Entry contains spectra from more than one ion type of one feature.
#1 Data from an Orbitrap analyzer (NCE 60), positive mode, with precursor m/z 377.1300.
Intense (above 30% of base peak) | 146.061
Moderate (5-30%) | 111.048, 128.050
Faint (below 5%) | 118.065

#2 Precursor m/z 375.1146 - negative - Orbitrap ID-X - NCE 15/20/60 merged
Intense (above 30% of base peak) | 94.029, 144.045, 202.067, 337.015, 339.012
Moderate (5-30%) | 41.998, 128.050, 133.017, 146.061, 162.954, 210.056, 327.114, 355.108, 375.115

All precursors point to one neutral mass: 376.1227 from 377.1300 as [M+H]+, 376.1219 from 375.1146 as [M-H]-.
Elemental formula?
C22H17FN2O3
Determine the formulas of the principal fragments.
from the [M+H]+ precursor, 128.050 C9H6N+; 118.065 C8H8N+; 111.048 C6H6FN+
Proposed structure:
C(=O)(Nc1c(F)cccc1Oc1ccccc1)C1CC(=O)Nc2ccccc21
